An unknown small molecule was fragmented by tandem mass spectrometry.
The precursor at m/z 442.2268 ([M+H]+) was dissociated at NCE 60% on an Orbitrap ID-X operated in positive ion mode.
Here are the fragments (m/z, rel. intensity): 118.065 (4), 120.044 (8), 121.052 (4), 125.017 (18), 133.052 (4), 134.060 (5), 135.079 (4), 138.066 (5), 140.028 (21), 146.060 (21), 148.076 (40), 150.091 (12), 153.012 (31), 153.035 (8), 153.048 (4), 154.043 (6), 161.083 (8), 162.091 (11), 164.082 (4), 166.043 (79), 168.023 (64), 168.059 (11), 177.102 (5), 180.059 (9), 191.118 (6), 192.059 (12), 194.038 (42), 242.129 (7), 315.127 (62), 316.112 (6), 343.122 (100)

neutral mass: 441.2198
precursor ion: C23H32N5O2S+
fragments: 343.122 C17H19N4O2S+, 315.127 C16H19N4OS+, 194.038 C8H8N3OS+, 168.023 C6H6N3OS+, 166.043 C7H8N3S+
formula: C23H31N5O2S
rdbe: 11
groups: amide, methoxy, aniline nitrogen, thioether, benzene ring, piperazine, pyrimidine
name: N-CYCLOHEXYL-2-({6-[4-(2-METHOXYPHENYL)PIPERAZIN-1-YL]PYRIMIDIN-4-YL}SULFANYL)ACETAMIDE
smiles: COc1ccccc1N1CCN(c2cc(SCC(=O)NC3CCCCC3)ncn2)CC1
